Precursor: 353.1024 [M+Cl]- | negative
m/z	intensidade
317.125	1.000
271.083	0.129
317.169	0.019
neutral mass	318.1328
candidate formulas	C15H18N4O4 (+0.6 ppm), C10H21F3N4O2S (-2.3 ppm), C10H19ClN8O2 (+3.3 ppm), C16H14N8 (-3.6 ppm); 25 CHNOPSFCl formulas within 5 ppm
formula	C15H18N4O4
fragments	317.125 C15H17N4O4-, 271.083 C13H11N4O3-
smiles	CCOC(=O)N(C)c1c(N)n(Cc2ccccc2)c(=O)[nH]c1=O
name	ethyl 6-amino-1-benzyl-2,4-dioxo-1,2,3,4-tetrahydro-5-pyrimidinyl(methyl)carbamate
instrument	Orbitrap ID-X
collision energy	NCE 20
